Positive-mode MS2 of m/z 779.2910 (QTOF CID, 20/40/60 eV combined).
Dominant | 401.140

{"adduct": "[2M+Na]+", "neutral_mass": "378.1503", "formula": "C18H20F2N4O3", "precursor_ion": "C36H40F4N8NaO6+"}
